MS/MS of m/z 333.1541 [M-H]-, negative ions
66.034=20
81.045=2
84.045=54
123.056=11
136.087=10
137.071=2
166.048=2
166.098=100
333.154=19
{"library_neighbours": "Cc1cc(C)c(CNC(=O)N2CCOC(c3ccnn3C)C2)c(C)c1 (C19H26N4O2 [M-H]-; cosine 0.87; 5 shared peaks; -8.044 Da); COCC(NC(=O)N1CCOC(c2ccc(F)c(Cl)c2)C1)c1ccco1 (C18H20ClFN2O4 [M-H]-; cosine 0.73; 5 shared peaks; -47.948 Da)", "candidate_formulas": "C14H21F3N4O2 (-0.9 ppm), C17H28F2S2 (+4.0 ppm), C17H23FN4S (-4.1 ppm), C15H26O8 (-4.2 ppm), C11H22F4N4O3 (-4.3 ppm); 18 CHNOPSFCl formulas within 5 ppm", "formula": "C14H21F3N4O2", "fragments": "166.098 C8H12N3O-; 136.087 C7H10N3-; 123.056 C6H7N2O-; 84.045 C4H6NO-; 66.034 C4H4N-", "smiles": "CC(C)C(NC(=O)N1CCOC(c2ccnn2C)C1)C(F)(F)F", "instrument": "Orbitrap ID-X", "collision_energy": "NCE 20%"}
